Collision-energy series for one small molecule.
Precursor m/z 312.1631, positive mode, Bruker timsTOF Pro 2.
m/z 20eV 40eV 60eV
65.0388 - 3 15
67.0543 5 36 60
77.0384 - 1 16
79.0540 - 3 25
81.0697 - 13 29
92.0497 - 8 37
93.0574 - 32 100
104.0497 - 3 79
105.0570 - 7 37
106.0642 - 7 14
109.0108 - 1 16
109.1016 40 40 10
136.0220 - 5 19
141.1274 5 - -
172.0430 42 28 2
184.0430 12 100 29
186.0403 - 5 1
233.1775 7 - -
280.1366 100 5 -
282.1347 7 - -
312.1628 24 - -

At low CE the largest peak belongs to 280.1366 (C15H22NO2S+); by high CE, 93.0574 (C6H7N+) is largest.
{"adduct": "[M+H]+", "formula": "C16H25NO3S", "smiles": "COCCC1(CNc2ccccc2S(C)(=O)=O)CCCC1"}
